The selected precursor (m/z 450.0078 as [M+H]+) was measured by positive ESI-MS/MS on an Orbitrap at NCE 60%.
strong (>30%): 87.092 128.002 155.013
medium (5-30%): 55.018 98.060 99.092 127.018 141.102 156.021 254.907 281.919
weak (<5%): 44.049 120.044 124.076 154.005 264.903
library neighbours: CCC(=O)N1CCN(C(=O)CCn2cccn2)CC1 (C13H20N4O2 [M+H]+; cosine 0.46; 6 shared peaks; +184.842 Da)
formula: C15H17ClIN3O3
fragments: 281.919 C7H6ClINO+; 156.021 C7H7ClNO+; 141.102 C7H13N2O+; 128.002 C6H5ClO+; 99.092 C5H11N2+; 98.060 C5H8NO+; 87.092 C4H11N2+; 55.018 C3H3O+
smiles: C=CC(=O)N1CCN(C(=O)CNc2cc(I)c(Cl)cc2O)CC1
name: K-Ras(G12C) inhibitor 12
